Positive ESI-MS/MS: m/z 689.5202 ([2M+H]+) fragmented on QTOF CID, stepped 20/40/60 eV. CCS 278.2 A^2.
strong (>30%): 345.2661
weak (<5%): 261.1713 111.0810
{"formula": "C20H32N4O", "rdbe": "7", "groups": "amide, secondary amine, piperidine, pyrazole", "smiles": "CCCC1(C(=O)N2CCC(c3cc(C4CCNCC4)n[nH]3)CC2)CC1"}
